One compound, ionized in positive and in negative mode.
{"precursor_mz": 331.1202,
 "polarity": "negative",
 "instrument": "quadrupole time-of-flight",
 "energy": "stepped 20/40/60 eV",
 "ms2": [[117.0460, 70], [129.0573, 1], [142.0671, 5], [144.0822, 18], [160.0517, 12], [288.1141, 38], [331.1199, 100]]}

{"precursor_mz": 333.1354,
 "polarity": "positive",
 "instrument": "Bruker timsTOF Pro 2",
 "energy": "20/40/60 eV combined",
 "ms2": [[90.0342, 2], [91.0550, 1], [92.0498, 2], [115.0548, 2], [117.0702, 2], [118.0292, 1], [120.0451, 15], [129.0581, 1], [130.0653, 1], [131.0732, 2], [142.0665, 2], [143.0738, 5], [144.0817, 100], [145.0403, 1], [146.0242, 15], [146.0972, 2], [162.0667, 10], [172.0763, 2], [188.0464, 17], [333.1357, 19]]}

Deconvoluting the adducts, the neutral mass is 332.1275 from 331.1202 as [M-H]-; 332.1281 from 333.1354 as [M+H]+.
FORMULA	C19H16N4O2
FRAGMENTS	from the [M+H]+ precursor, 188.0464 C9H6N3O2+; 162.0667 C8H8N3O+; 144.0817 C10H10N+; 143.0738 C10H9N+; 120.0451 C7H6NO+
SMILES	Cc1cccc2[nH]cc(CC(=O)Nc3ccc(-c4nnco4)cc3)c12
